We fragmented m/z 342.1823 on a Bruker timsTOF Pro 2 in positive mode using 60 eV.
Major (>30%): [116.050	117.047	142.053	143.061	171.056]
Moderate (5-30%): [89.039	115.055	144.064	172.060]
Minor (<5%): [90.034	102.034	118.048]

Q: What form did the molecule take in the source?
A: [M+H]+
Q: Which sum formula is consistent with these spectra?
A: C19H23N3O3
Q: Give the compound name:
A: 2-{4-[4-(1H-pyrazol-1-yl)benzoyl]morpholin-3-yl}cyclopentan-1-ol
Q: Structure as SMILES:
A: O=C(c1ccc(-n2cccn2)cc1)N1CCOCC1C1CCCC1O
